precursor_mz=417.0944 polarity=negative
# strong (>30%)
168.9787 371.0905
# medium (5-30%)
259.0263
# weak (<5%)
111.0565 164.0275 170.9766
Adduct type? [M+HCOO]-. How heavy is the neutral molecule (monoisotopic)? 372.0965. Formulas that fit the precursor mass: C16H16ClF3N4O (-0.7 ppm), C14H21ClN6S2 (+1.2 ppm), C14H22ClFO8 (-6.8 ppm); 151 CHNOPSFCl formulas within 10 ppm. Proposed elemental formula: C16H16ClF3N4O. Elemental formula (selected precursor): C17H17ClF3N4O3-. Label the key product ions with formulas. 371.0905 C16H15ClF3N4O-, 168.9787 C4HClF3N2-, 111.0565 C5H7N2O-. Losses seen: CH2O2 (formic acid from the adduct) to 371.0905. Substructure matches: amide; secondary amine; benzene ring; pyrrolidine; pyrazole; trifluoromethyl; aryl chloride. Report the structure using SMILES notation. O=C(NC1CCNC1)c1ccc(Cn2cc(Cl)c(C(F)(F)F)n2)cc1. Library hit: 4-{[4-chloro-3-(trifluoromethyl)-1H-pyrazol-1-yl]methyl}-N-(pyrrolidin-3-yl)benzamide. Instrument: Bruker timsTOF Pro 2. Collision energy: 40 eV. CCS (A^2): 197.6.
